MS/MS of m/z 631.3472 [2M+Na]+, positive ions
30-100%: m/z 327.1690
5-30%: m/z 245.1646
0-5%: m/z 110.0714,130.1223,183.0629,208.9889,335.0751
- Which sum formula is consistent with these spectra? C17H24N2O3
- Precursor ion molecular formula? C34H48N4NaO6+
- Which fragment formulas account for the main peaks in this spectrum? 327.1690 C17H24N2NaO3+, 245.1646 C15H21N2O+
- Which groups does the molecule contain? ester; amide; methoxy; secondary amine; benzene ring
- Proposed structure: COC(=O)C(NCC(=O)N1CCc2ccccc21)C(C)(C)C
- Instrument: Bruker timsTOF Pro 2
- Which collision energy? 60 eV
- CCS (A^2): 242.7
